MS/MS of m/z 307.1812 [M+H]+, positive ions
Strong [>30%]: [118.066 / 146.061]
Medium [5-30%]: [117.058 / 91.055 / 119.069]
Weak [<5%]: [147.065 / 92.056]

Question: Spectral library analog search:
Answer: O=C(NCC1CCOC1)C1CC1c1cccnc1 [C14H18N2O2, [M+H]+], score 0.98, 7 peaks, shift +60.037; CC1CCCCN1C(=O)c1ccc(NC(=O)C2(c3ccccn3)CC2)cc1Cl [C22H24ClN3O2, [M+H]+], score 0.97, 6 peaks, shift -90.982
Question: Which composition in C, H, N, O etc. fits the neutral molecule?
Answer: C20H22N2O
Question: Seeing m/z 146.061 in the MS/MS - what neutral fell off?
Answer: C11H15N
Question: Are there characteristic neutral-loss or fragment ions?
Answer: 91.055 = benzyl/tropylium
Question: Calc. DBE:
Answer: 11
Question: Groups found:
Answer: amide, benzene ring, pyridine, pyrrolidine
Question: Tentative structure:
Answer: O=C(N1CCC(Cc2ccccc2)C1)C1(c2ccccn2)CC1
Question: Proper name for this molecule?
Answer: 2-[1-(3-benzylpyrrolidine-1-carbonyl)cyclopropyl]pyridine
Question: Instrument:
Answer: Bruker timsTOF Pro 2
Question: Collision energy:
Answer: 40 eV
Question: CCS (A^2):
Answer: 173.6
